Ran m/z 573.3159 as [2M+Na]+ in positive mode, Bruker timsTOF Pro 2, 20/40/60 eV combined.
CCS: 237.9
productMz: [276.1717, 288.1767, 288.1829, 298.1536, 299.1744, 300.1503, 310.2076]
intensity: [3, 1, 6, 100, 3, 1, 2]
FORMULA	C15H21N3O2
